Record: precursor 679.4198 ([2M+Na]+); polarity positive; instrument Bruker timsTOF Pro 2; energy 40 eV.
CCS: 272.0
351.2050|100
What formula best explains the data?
C20H28N2O2
Assign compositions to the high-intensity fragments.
351.2050 C20H28N2NaO2+
